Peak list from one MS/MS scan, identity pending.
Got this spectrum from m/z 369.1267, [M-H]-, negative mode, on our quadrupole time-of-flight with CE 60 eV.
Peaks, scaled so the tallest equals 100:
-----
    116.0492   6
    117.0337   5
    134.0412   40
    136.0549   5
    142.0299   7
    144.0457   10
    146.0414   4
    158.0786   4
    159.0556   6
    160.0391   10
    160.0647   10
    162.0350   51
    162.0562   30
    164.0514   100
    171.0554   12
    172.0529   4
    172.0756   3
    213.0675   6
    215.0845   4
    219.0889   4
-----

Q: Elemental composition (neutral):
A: C20H19FN2O4
Q: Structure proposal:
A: O=C(CCN1C(=O)CCc2cc(F)ccc21)NCc1ccc(C(=O)O)cc1
